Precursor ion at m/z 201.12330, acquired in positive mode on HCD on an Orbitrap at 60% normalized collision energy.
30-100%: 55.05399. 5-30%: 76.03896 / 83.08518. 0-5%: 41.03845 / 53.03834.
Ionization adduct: [M+H]+. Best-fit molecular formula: C9H16N2O3. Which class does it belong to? Organic acids and derivatives / Carboxylic acids and derivatives. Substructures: carboxylic acid; urea. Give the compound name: N-[(CYCLOHEXYLAMINO)CARBONYL]GLYCINE. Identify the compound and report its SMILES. C1CCCC(NC(=O)NCC(=O)O)C1.
